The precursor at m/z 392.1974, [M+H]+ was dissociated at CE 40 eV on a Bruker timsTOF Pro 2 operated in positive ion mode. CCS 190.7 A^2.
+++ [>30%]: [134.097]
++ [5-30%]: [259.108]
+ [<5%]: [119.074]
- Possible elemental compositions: C14H27FN7O3P (+1.1 ppm), C23H25N3O3 (+1.4 ppm), C18H26ClN7O (+3.5 ppm), C13H29N9OS2 (-9.0 ppm), C15H32F3N3OS2 (-9.6 ppm); 80 CHNOPSFCl formulas within 10 ppm
- So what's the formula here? C23H25N3O3
- What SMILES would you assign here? Cc1cc(C)c(NC(=O)C2CCOC2c2cnn(-c3ccccc3)c2)cc1CO
